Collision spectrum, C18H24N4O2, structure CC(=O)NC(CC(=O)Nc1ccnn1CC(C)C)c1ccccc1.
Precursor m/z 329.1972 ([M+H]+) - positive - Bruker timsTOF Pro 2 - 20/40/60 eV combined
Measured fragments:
faint (≤ 5 %): 82.040 [C3H4N3+], 182.130 [C9H16N3O+]
moderate (5–30 %): 77.039 [C6H5+], 79.054 [C6H7+], 105.070 [C8H9+], 136.051 [C6H6N3O+], 166.098 [C8H12N3O+], 172.088 [C10H10N3+], 190.087 [C11H12NO2+], 214.098 [C12H12N3O+], 228.150 [C14H18N3+]
intense (> 30 %): 84.056 [C3H6N3+], 103.054 [C8H7+], 106.065 [C7H8N+], 110.035 [C4H4N3O+], 131.050 [C9H7O+], 140.119 [C7H14N3+], 148.076 [C9H10NO+], 270.161 [C16H20N3O+], 329.198 [C18H25N4O2+]
